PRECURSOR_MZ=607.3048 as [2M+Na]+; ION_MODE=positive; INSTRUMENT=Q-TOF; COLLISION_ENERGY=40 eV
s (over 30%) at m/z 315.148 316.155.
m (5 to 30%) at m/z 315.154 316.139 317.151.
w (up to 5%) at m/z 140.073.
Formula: C16H21FN2O2
